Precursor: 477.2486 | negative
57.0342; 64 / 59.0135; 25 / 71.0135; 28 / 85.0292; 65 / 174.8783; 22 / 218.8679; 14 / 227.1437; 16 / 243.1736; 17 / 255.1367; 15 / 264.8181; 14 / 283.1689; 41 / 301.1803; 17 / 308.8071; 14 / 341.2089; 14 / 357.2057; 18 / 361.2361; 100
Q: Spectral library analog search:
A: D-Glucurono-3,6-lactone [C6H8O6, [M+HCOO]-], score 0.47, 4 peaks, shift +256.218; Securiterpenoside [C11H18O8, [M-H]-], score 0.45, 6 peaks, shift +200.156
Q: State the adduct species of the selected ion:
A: [M-H]-
Q: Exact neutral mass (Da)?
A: 478.2567
Q: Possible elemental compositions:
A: C13H39N10O5PS (-0.9 ppm), C26H38O8 (-1.7 ppm), C17H37F3N6O4S (+2.0 ppm), C18H38F4N6S2 (+4.9 ppm); 79 CHNOPSFCl formulas within 5 ppm
Q: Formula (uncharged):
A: C26H38O8
Q: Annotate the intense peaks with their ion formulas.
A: 361.2361 C22H33O4-; 85.0292 C4H5O2-; 57.0342 C3H5O-
Q: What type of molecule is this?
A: Steroids and steroid derivatives / Steroid acids
Q: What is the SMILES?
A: C=C1CC2C(C)(CCC(=O)O)C(C(C)(C)O)CCC2(C)C2C(=O)OC(C)(C(=O)OC)C(=O)C12C
Q: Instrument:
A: Orbitrap ID-X
Q: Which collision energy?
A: NCE 45
